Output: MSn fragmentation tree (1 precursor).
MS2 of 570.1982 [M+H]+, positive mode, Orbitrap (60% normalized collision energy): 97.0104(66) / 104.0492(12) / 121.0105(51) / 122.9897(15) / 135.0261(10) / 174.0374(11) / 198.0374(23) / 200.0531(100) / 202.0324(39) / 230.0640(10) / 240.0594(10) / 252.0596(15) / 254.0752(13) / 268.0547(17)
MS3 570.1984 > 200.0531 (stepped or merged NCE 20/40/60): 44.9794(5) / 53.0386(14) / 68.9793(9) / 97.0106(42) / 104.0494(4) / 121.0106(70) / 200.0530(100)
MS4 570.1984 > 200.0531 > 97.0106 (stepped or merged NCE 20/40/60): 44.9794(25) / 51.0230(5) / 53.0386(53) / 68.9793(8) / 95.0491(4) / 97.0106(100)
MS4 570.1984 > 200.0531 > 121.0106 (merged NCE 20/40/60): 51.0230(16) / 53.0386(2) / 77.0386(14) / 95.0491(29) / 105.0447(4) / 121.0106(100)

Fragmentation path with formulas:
C31H32N5O2S2+ -(C19H22N4O2S)-> C12H10NS+
Empirical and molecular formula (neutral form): C31H31N5O2S2. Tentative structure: COCCCc1sc(-c2ccccc2)nc1C(=O)Nc1ccccc1-c1nc2cc(CN3CCCC3)cnc2s1.
